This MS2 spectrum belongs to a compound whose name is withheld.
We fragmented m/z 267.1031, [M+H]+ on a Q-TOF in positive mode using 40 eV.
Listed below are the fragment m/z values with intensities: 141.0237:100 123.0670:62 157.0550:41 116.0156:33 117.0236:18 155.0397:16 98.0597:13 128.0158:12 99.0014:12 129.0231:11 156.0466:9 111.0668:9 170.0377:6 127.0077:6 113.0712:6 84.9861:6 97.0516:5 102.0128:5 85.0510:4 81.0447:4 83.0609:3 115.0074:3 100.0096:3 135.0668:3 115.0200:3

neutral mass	266.0950
precursor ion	C10H15N6OS+
fragments	157.0550 C5H9N4S+; 141.0237 C4H5N4S+; 123.0670 C5H7N4+
formula	C10H14N6OS
rdbe	7
groups	thioether
smiles	CCc1nc(CSc2nnc(N)n2C2CC2)no1
